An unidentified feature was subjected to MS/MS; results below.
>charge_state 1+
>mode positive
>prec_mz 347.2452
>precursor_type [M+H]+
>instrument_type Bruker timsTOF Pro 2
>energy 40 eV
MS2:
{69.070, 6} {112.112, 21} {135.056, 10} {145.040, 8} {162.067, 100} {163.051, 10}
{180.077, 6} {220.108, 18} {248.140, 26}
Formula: C19H30N4O2
Smiles: Cc1cc(C(=O)NC(C)(C)CCN2CCCCCC2)ncc1C(N)=O
